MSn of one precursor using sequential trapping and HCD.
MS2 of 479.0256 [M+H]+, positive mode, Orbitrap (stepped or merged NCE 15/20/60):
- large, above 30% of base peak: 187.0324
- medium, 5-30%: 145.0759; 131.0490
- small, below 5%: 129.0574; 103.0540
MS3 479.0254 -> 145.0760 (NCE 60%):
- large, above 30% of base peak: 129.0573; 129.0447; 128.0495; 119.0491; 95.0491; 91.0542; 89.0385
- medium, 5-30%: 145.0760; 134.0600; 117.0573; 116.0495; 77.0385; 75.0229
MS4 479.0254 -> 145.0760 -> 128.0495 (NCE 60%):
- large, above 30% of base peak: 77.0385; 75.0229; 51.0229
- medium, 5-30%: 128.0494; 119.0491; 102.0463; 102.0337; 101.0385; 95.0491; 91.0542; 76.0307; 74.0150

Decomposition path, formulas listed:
C21H18Cl3N4OS+ -(C12H9Cl3N2OS)-> C9H9N2+ -(H3N)-> C9H6N+
Formula: C21H17Cl3N4OS
Class: Phenylpropanoids and polyketides > Cinnamic acids and derivatives > Cinnamic acid amides
Smiles: O=C(C=Cc1ccccc1)NC(NC(=S)Nc1cccc2cccnc12)C(Cl)(Cl)Cl
Name: salubrinal
